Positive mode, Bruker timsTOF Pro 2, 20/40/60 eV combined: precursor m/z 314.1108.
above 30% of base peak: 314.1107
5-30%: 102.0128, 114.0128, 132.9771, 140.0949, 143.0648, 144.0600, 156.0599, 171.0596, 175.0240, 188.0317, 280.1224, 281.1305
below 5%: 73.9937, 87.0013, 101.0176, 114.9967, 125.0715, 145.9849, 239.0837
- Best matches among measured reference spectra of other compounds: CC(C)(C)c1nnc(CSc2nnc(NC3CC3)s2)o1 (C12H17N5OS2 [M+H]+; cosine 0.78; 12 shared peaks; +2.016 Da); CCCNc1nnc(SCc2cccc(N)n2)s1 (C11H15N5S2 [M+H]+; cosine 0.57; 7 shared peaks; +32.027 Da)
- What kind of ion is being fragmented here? [M+H]+
- What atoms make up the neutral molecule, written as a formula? C12H19N5OS2
- SMILES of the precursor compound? CC(C)Nc1nnc(SCc2nnc(C(C)(C)C)o2)s1
